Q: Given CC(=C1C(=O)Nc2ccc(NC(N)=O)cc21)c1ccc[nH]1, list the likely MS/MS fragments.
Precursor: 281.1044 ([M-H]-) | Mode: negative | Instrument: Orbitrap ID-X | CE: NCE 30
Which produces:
(238.0980,100%) "C14H12N3O-"
(41.9981,41%) "CNO-"
(281.1038,11%) "C15H13N4O2-"
(147.0560,8%) "C8H7N2O-"
(171.0560,8%) "C10H7N2O-"
(66.0344,4%) "C4H4N-"
(195.0920,2%) "C13H11N2-"
